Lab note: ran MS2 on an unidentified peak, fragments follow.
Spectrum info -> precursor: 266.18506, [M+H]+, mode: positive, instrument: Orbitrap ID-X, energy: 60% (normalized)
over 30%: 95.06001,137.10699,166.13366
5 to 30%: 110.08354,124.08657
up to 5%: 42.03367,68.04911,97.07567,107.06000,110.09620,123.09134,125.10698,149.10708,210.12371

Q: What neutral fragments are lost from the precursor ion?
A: C5H8O2 (a Boc group, as isobutene + CO2) to 166.13366
Q: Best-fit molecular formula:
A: C14H23N3O2
Q: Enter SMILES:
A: CC(C)c1n[nH]c2c1CN(C(=O)OC(C)(C)C)CC2
